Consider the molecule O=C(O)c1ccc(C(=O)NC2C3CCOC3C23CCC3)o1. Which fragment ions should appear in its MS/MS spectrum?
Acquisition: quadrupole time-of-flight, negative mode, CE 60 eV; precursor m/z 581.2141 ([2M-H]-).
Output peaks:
246.1138:1.00 C14H16NO3-;218.0823:0.30 C12H12NO3-;176.0718:0.10 C10H10NO2-;110.0245:0.08 C5H4NO2-;162.0560:0.08 C9H8NO2-;109.0166:0.05 C5H3NO2-
CCS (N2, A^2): 240.7
